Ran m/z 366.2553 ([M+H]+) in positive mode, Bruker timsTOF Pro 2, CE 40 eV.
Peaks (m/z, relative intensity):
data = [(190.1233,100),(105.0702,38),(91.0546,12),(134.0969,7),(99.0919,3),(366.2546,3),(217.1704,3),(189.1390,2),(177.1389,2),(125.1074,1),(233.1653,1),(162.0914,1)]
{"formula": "C23H31N3O", "smiles": "Cc1ccccc1CC(=O)NCCCN1CCN(Cc2ccccc2)CC1"}
